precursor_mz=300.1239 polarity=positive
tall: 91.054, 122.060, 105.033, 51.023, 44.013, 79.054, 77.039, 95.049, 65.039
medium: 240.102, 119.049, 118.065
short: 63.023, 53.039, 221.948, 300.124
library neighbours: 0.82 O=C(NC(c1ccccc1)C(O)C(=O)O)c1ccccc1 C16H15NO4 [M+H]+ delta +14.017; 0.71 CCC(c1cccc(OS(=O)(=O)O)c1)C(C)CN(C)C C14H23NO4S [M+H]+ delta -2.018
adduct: [M+H]+
formula: C17H17NO4
precursor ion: C17H18NO4+
fragments: 122.060 C7H8NO+, 105.033 C7H5O+, 91.054 C7H7+, 79.054 C6H7+, 44.013 CH2NO+
groups: ester, amide, alcohol, methoxy, benzene ring
smiles: COC(=O)C(O)C(NC(=O)c1ccccc1)c1ccccc1
instrument: Orbitrap ID-X, MSn scans merged into one pseudo-MS2
collision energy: merged NCE 15/20/40/60
